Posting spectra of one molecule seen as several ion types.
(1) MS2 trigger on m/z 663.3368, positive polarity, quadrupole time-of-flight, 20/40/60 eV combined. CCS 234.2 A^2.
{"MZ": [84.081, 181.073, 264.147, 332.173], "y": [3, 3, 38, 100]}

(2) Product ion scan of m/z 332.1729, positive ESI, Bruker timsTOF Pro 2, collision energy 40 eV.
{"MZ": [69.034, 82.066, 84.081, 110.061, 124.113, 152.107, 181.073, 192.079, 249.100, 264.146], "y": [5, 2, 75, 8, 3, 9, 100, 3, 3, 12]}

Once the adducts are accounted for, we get 331.1648 from 663.3368 as [2M+H]+; 331.1656 from 332.1729 as [M+H]+.
Which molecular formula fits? C16H21N5O3
For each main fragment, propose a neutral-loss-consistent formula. from the [2M+H]+ precursor, 332.173 C16H22N5O3+; 264.147 C12H18N5O2+
Elucidated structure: C1CC1C(=O)N1CCC(Nc2c(C#N)c(=O)n(C)c(=O)n2C)CC1
